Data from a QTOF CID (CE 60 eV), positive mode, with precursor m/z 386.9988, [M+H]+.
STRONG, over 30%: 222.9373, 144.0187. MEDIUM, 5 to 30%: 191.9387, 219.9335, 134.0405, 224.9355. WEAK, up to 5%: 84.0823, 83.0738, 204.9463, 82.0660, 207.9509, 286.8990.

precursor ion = C12H15BrF3N2O2S+
formula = C12H14BrF3N2O2S
smiles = FC(F)(F)c1cc(Br)ccc1S(=O)(=O)N1CCCC1CN
